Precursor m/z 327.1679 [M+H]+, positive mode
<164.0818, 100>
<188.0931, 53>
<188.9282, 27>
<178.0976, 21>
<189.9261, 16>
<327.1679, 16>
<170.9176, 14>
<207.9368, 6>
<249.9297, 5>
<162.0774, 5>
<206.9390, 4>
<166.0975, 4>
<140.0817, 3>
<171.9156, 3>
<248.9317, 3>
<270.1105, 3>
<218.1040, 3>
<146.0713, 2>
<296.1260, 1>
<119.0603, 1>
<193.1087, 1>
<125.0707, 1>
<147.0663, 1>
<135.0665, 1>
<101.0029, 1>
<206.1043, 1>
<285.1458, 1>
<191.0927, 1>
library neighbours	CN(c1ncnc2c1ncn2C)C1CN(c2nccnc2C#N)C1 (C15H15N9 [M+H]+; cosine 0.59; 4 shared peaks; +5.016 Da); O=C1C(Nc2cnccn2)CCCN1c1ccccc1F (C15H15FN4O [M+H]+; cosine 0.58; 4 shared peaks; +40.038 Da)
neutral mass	326.1604
candidate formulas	C15H18N8O (+0.8 ppm), C12H27FN4OS2 (-1.3 ppm), C15H26N4S2 (+2.3 ppm), C13H28FN2O2PS (+4.0 ppm); 21 CHNOPSFCl formulas within 5 ppm
formula	C15H18N8O
precursor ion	C15H19N8O+
smiles	Cc1nnc2ccc(N3CC(N(C)c4nccn(C)c4=O)C3)nn12
instrument	Orbitrap ID-X
collision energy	NCE 30
